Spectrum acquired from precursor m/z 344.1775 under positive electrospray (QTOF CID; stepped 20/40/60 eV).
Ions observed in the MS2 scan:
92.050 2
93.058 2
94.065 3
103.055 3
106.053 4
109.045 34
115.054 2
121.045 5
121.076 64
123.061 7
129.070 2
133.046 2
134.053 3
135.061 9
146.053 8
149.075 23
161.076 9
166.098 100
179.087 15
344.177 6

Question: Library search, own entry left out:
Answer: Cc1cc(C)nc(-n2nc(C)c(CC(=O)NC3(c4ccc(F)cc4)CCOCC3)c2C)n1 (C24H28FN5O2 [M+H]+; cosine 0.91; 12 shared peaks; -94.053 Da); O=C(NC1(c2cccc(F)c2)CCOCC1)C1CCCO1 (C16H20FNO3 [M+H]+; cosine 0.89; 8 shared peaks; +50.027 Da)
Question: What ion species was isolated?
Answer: [M+H]+
Question: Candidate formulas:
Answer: C19H22FN3O2 (+1.8 ppm), C11H29N5O3S2 (-2.8 ppm), C14H23ClFN7 (+4.3 ppm), C14H31ClNO4P (+6.7 ppm); 44 CHNOPSFCl formulas within 10 ppm
Question: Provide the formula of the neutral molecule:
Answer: C19H22FN3O2
Question: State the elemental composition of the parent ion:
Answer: C19H23FN3O2+
Question: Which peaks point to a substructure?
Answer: 109.045 = fluorobenzyl
Question: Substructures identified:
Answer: amide; benzene ring; pyridine; aryl fluoride
Question: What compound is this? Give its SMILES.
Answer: CN(C)c1ccnc(C(=O)NC2(c3cccc(F)c3)CCOCC2)c1
